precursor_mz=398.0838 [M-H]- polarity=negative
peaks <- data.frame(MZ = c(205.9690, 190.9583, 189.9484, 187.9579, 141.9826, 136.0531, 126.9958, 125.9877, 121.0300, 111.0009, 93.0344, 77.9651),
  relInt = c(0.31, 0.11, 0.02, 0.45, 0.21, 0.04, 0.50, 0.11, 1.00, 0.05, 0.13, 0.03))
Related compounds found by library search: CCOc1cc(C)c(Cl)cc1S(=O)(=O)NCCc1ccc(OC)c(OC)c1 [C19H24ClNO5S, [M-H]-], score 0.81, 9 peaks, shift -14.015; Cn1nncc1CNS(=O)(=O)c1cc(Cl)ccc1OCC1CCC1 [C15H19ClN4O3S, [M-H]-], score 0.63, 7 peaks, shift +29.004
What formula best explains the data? C18H22ClNO5S
Q: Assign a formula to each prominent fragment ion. 205.9690 C6H5ClNO3S-; 187.9579 C6H3ClNO2S-; 126.9958 C6H4ClO-; 121.0300 C7H5O2-; 93.0344 C6H5O-
The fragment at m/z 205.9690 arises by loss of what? C12H16O2
Which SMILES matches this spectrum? CCOc1ccc(Cl)cc1S(=O)(=O)NCCc1ccc(OC)c(OC)c1
Compound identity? 5-chloro-N-[2-(3,4-dimethoxyphenyl)ethyl]-2-ethoxybenzene-1-sulfonamide
Instrument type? Bruker timsTOF Pro 2
Energy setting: 60 eV
Collision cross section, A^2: 192.1
